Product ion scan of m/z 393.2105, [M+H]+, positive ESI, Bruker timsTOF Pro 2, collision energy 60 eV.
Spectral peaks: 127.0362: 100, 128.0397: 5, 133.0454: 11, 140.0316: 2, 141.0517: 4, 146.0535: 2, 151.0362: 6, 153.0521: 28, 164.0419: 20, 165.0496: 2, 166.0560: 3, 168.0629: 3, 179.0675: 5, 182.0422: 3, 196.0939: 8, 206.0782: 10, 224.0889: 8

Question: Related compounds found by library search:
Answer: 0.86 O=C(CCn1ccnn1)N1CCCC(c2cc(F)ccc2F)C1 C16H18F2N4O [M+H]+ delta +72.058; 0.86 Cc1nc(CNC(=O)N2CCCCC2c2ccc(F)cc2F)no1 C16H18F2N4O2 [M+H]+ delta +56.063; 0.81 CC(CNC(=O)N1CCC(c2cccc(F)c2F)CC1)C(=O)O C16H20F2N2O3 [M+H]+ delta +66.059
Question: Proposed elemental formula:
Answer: C20H26F2N4O2
Question: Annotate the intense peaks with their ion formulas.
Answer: 164.0419 C10H6F2+; 153.0521 C9H7F2+; 127.0362 C7H5F2+
Question: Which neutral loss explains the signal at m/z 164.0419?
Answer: C10H21N4O2
Question: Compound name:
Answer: N-[1-(3-tert-butyl-1,2,4-oxadiazol-5-yl)ethyl]-3-(3,4-difluorophenyl)piperidine-1-carboxamide
Question: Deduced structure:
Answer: N(C(=O)N1CCCC(c2ccc(F)c(F)c2)C1)C(C)c1nc(C(C)(C)C)no1
